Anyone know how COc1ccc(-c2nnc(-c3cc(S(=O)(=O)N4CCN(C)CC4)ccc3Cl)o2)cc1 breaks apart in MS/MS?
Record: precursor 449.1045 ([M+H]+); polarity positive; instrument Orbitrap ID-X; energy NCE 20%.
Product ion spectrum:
moz <- c(449.104, 100.099, 58.065, 99.091)
rel_int <- c(100, 15, 4, 3)
